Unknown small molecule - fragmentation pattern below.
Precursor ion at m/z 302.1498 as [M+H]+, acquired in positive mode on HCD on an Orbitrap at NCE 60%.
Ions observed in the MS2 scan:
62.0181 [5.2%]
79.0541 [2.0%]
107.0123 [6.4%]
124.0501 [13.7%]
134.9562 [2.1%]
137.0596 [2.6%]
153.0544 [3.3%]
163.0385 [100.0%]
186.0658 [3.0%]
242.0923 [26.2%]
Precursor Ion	C16H20N3O3+
Formula	C16H19N3O3
Smiles	Cc1cc(NC(=O)c2ccc3c(c2)OCCO3)n(C(C)C)n1
